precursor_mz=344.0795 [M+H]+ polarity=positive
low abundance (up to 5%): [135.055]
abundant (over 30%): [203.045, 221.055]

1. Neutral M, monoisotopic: 343.0724
2. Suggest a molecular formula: C17H14ClN3O3
3. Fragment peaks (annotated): 203.045 C10H7N2O3+; 135.055 C7H7N2O+
4. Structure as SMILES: C(NC(=O)c1c(O)nc2cc(C)ccn2c1=O)c1ccccc1Cl
5. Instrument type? Orbitrap ID-X
6. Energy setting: NCE 30
